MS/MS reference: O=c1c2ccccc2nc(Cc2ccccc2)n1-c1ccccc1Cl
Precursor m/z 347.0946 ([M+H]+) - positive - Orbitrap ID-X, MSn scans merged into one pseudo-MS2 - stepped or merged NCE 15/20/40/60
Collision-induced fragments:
65.0384 (13), 91.0539 (86, C7H7+), 120.0440 (5), 166.0052 (5), 220.0755 (3, C15H10NO+), 228.0572 (9), 234.0785 (3, C15H10N2O+), 347.0939 (100, C21H16ClN2O+)
